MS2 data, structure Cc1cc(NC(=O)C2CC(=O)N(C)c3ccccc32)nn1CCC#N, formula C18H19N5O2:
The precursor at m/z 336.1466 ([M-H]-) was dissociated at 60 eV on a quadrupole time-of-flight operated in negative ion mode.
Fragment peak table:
W, <5% at m/z 95.047 / 103.057 / 106.066 / 116.049 / 132.084 / 225.089.
M, 5-30% at m/z 128.050 / 158.058 / 158.063.
S, >30% at m/z 96.057 / 122.035 / 130.066.
